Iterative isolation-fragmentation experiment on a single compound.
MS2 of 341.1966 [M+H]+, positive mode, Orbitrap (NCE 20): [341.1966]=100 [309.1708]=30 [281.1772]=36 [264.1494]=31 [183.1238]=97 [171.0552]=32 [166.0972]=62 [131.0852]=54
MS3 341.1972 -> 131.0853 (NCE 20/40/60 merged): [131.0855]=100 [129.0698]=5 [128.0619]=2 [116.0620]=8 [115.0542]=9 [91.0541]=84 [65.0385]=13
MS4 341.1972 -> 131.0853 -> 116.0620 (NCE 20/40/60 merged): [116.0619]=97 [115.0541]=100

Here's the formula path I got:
C19H25N4O2+ -(C9H14N4O2)-> C10H11+ -(CH3)-> C9H8+
FORMULA: C19H24N4O2
SMILES: COCc1nc2n(n1)CCCC2NC(=O)C(c1ccccc1)C1CC1
